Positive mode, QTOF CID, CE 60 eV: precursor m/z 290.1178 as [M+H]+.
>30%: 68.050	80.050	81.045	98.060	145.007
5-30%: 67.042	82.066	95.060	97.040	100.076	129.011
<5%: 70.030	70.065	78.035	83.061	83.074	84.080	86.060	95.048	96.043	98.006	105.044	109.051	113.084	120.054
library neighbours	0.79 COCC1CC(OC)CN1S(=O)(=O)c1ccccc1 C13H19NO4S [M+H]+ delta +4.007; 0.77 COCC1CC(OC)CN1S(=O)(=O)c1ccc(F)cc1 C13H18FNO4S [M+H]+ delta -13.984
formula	C11H19N3O4S
fragments	145.007 C4H5N2O2S+, 98.060 C5H8NO+, 81.045 C4H5N2+, 80.050 C5H6N+, 68.050 C4H6N+
smiles	COCC1CC(OC)CN1S(=O)(=O)c1cnn(C)c1
